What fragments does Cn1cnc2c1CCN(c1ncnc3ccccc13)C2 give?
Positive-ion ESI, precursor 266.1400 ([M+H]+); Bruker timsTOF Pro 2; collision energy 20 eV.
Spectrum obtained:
# mz,RA,annotation
109.077,33,C6H9N2+
121.077,9,C7H9N2+
158.072,100,C9H8N3+
266.141,96,C15H16N5+
CCS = 161.6
